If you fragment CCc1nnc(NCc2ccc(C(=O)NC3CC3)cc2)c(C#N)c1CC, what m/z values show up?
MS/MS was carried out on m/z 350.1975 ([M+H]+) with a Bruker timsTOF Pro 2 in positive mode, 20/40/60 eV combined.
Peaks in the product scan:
m/z	relative abundance %	Ion
118.042	12
128.063	22
129.070	34
131.074	11	C9H9N+
146.097	21	C10H12N+
265.146	19	C16H17N4+
293.141	100	C17H17N4O+
350.198	75	C20H24N5O+
CCS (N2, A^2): 197.0
